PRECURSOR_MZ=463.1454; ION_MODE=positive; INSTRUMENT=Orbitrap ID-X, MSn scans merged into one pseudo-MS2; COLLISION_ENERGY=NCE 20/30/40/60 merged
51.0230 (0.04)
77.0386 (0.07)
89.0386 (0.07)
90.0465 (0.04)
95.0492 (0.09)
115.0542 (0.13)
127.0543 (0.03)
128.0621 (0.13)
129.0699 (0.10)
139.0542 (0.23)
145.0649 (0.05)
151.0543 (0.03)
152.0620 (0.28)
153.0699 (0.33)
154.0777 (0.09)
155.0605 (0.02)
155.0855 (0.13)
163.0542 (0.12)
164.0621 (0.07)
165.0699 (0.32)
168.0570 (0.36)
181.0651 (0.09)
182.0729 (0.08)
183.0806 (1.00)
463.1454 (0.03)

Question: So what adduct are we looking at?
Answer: [M+H]+
Question: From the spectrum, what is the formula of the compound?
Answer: C21H20F6N2O3
Question: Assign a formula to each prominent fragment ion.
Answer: 183.0806 C13H11O+, 168.0570 C12H8O+, 153.0699 C12H9+
Question: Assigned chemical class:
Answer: Benzenoids > Benzene and substituted derivatives > Diphenylethers
Question: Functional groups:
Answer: tertiary amine, carbamate, benzene ring, piperazine, trifluoromethyl
Question: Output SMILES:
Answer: O=C(OC(C(F)(F)F)C(F)(F)F)N1CCN(Cc2cccc(Oc3ccccc3)c2)CC1
